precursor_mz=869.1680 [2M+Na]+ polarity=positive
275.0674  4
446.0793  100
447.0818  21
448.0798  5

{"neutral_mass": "423.0889", "formula": "C21H17N3O5S", "rdbe": "15", "groups": "ester, methoxy, benzene ring, pyrazole", "smiles": "COc1ccc(S(=O)(=O)n2nc(OC(=O)c3ccc4ccccc4c3)cc2N)cc1", "instrument": "Bruker timsTOF Pro 2", "collision_energy": "40 eV", "ccs": "278.2"}
